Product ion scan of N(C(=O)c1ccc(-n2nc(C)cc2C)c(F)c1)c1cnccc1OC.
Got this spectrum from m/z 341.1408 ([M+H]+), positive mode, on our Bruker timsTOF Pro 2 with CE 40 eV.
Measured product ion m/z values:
217.0777	999
341.1415	482
190.0904	232
189.0821	213
231.0936	115
126.0559	89
125.0718	64
151.0521	60
204.1062	57
203.0982	55
309.1150	46
148.0568	44
205.1138	43
162.0719	37
298.1217	28
246.0803	28
297.1157	24
176.0518	23
111.0322	22
150.0597	21
CCS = 192.0
